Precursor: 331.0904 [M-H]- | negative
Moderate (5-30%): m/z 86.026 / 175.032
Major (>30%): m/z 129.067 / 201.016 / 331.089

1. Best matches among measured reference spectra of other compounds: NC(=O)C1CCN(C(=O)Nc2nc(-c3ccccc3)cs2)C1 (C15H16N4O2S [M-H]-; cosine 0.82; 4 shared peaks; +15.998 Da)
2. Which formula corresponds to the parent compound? C14H15F3N2O4
3. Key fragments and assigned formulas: 201.016 C9H4F3O2-; 129.067 C5H9N2O2-; 86.026 C3H4NO2-
4. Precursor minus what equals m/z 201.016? C5H10N2O2
5. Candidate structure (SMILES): NC(=O)C1CN(C(=O)Cc2ccc(OC(F)(F)F)cc2)CCO1
6. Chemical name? 4-{2-[4-(trifluoromethoxy)phenyl]acetyl}morpholine-2-carboxamide
7. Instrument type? Bruker timsTOF Pro 2
8. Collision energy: 20 eV
9. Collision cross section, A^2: 173.1
